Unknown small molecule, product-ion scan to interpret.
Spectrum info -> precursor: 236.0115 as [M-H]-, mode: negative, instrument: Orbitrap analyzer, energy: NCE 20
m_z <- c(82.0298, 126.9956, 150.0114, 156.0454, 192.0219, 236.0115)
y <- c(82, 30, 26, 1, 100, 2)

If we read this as [M-H]-, the neutral should be 236.0115 + 1.0073 = 237.0188 Da.
9 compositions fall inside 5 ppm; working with C11H8ClNO3 (-2.1 ppm; RDBE 8).
Annotated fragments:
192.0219 C10H7ClNO-, loss of carbon dioxide (CO2)
150.0114 C8H5ClN-, loss of C3H2O3
82.0298 C4H4NO-, loss of C7H3ClO2
All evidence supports C11H8ClNO3 with the connectivity Cc1onc(-c2ccccc2Cl)c1C(=O)O.
